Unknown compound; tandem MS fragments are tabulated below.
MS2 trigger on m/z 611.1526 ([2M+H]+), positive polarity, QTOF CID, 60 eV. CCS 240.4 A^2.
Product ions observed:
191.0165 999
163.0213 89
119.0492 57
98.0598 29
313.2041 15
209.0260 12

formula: C15H15NO4S
smiles: Cc1ccc(-c2ccc(C(=O)OCC3CCC(=O)N3)s2)o1
